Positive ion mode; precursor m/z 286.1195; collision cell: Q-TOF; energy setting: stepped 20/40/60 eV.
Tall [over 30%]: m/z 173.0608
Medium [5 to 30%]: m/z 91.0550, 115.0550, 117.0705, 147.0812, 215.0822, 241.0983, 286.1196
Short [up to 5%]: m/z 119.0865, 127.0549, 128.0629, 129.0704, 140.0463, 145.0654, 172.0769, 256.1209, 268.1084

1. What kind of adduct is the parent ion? [M+H]+
2. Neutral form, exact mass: 285.1113
3. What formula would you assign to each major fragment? 173.0608 C11H9O2+, 147.0812 C10H11O+, 119.0865 C9H11+, 117.0705 C9H9+, 115.0550 C9H7+
4. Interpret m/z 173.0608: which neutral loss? C4H7N3O
5. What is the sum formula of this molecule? C15H15N3O3
6. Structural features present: amide; benzene ring; furan
7. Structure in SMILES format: CCc1nonc1NC(=O)c1oc2ccc(C)cc2c1C
